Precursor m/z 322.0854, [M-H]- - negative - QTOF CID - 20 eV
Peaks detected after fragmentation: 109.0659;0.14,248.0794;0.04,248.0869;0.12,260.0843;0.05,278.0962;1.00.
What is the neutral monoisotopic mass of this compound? 323.0924
Neutral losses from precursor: CO2 (carbon dioxide) to 278.0962
Best-fit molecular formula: C16H18ClNO4
How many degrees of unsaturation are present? 8
Which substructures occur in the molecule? carboxylic acid, amide, benzene ring, aryl chloride
Structure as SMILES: C1COCCC12CC2C(=O)NC(C(=O)O)c1ccc(Cl)cc1
